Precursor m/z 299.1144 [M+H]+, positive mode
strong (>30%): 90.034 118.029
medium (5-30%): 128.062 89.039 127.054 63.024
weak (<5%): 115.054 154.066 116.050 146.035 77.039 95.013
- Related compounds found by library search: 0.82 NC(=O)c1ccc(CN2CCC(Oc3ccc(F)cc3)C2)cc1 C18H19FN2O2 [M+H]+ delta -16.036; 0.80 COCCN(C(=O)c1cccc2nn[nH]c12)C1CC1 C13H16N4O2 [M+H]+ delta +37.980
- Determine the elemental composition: C15H14N4O3
- Deduce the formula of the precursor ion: C15H15N4O3+
- Assign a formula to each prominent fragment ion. 118.029 C7H4NO+, 90.034 C6H4N+, 89.039 C7H5+, 63.024 C5H3+
- Which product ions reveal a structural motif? 77.039 = phenyl
- SMILES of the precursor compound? O1CCN(C(=O)c2ccc3[nH]nnc3c2)CC1c1ccco1
- Instrument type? Bruker timsTOF Pro 2
- Which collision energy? 60 eV
- Collision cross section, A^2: 169.4
